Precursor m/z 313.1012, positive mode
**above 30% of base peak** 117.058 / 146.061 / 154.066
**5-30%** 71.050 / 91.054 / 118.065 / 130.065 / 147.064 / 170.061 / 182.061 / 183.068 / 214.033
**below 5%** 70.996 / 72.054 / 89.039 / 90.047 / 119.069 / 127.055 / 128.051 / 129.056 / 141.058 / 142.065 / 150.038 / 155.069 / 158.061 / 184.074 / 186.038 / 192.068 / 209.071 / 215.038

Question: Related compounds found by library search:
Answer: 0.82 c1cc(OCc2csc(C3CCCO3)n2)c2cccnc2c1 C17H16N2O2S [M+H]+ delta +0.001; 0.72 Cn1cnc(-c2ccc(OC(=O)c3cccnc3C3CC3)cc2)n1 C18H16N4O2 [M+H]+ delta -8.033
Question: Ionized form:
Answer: [M+H]+
Question: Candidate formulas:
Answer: C15H10F2N6 (+1.4 ppm), C17H16N2O2S (+2.2 ppm), C22H13FO (-3.6 ppm); 58 CHNOPSFCl formulas within 10 ppm
Question: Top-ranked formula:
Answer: C17H16N2O2S
Question: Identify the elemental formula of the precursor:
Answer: C17H17N2O2S+
Question: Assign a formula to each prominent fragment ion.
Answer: 146.061 C9H8NO+, 117.058 C8H7N+, 71.050 C4H7O+
Question: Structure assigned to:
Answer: 6-{[2-(oxolan-2-yl)-1,3-thiazol-4-yl]methoxy}quinoline
Question: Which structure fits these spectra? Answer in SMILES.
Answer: c1cnc2ccc(OCc3csc(C4CCCO4)n3)cc2c1
Question: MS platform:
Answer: Bruker timsTOF Pro 2
Question: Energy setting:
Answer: 60 eV
Question: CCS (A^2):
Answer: 175.2
